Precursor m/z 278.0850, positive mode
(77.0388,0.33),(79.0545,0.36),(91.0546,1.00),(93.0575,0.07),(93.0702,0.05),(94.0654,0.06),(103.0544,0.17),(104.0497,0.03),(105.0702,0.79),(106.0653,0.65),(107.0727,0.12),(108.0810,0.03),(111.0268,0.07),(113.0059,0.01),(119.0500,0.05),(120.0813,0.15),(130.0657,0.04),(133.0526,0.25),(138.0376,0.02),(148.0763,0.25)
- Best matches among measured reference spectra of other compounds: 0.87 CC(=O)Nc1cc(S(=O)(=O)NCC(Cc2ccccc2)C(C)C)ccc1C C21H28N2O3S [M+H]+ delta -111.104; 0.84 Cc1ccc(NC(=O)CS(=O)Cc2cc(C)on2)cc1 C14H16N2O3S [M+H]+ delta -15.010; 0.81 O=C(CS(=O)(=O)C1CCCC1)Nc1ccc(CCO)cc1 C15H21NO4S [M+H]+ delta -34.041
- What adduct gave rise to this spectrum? [M+H]+
- Composition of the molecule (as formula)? C14H15NO3S
- Any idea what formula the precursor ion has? C14H16NO3S+
- How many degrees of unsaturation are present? 8
- Moieties: amide, benzene ring, furan
- Structure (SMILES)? Cc1ccc(NC(=O)CS(=O)c2ccoc2C)cc1
- Substance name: 2-[(2-methylfuran-3-yl)sulfinyl]-N-(4-methylphenyl)acetamide
- Which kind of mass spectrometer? Bruker timsTOF Pro 2
- CE: 60 eV
- Collision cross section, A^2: 160.6
